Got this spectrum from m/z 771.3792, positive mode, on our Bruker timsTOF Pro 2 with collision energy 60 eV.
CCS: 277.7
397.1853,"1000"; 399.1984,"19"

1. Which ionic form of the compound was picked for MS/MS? [2M+Na]+
2. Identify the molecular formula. C19H26N4O4
3. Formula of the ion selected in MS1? C38H52N8NaO8+
